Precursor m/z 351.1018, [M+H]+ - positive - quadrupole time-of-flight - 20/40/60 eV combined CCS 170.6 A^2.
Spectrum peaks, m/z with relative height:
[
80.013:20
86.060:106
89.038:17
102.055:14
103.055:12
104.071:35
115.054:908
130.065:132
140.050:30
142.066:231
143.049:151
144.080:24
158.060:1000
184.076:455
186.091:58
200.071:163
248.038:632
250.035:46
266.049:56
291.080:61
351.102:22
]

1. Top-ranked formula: C16H18N2O5S
2. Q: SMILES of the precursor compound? CC(=O)Nc1ccc(S(=O)(=O)N(C)CCC(=O)O)c2ccccc12
